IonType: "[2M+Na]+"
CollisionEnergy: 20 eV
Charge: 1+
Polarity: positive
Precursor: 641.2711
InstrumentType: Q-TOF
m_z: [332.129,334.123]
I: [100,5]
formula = C16H23NO3S
precursor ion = C32H46N2NaO6S2+
